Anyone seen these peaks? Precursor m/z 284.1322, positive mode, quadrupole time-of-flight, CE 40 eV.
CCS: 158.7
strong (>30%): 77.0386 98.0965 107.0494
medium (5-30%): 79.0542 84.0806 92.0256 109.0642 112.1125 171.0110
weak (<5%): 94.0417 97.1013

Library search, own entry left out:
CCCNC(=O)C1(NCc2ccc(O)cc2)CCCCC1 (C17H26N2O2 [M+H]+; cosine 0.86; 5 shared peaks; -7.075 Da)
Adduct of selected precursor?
[M+H]+
Which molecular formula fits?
C14H21NO3S
Precursor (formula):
C14H22NO3S+
Groups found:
methoxy, sulfonamide, benzene ring, piperidine
Candidate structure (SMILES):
COc1cccc(S(=O)(=O)N2C(C)CCCC2C)c1
